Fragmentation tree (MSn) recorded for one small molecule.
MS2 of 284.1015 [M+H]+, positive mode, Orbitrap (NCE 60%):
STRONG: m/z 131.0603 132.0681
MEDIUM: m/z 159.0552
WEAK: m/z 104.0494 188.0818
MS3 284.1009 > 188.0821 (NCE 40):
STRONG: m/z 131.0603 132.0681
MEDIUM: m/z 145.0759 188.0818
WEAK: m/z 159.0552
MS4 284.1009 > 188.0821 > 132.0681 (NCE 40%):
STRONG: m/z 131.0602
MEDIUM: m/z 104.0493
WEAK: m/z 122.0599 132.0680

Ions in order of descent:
C13H13F3N3O+ -(C3H3F3)-> C10H10N3O+ -(C2H2NO)-> C8H8N2+
Write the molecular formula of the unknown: C13H12F3N3O. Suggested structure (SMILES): O=C(Cc1c[nH]c2ncccc12)N1CC(C(F)(F)F)C1.
